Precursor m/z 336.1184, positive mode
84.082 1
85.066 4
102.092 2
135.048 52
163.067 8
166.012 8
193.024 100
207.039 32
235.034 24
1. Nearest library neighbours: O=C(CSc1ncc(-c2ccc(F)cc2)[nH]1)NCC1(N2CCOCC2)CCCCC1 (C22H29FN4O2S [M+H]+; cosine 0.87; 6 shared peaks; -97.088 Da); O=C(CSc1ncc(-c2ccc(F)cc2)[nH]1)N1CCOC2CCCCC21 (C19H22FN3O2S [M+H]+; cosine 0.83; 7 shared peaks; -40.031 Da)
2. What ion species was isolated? [M+H]+
3. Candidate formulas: C16H18FN3O2S (+2.2 ppm), C18H19ClFNO2 (+6.8 ppm), C10H18ClF4N5O (-7.4 ppm), C10H19Cl2N9 (-8.7 ppm); 69 CHNOPSFCl formulas within 10 ppm
4. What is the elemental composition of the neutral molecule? C16H18FN3O2S
5. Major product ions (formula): 235.034 C11H8FN2OS+; 207.039 C10H8FN2S+; 193.024 C9H6FN2S+; 163.067 C9H8FN2+; 85.066 C5H9O+
6. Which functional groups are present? amide, thioether, benzene ring, imidazole, aryl fluoride
7. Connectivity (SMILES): O=C(CSc1ncc(-c2ccc(F)cc2)[nH]1)NCC1CCCO1
8. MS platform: Bruker timsTOF Pro 2
9. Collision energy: 40 eV
10. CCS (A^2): 185.8
